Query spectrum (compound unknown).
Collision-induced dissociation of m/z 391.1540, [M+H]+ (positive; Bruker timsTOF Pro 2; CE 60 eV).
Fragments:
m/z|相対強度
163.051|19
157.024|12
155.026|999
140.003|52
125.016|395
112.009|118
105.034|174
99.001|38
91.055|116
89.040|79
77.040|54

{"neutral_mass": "390.1459", "precursor_ion": "C19H24ClN4O3+", "fragments": "155.026 C8H8ClO+; 125.016 C7H6Cl+; 112.009 C6H5Cl+; 105.034 C7H5O+; 99.001 C5H4Cl+; 91.055 C7H7+; 89.040 C7H5+; 77.040 C6H5+", "diagnostic_ions": "125.016 = chlorobenzyl; 91.055 = benzyl/tropylium; 77.040 = phenyl", "formula": "C19H23ClN4O3", "rdbe": "10", "groups": "amide, methoxy, tertiary amine, benzene ring, piperidine, pyrazole, aryl chloride", "smiles": "COc1cc(CN2CCC3(CC2)Cn2nc(C(N)=O)cc2CO3)ccc1Cl"}
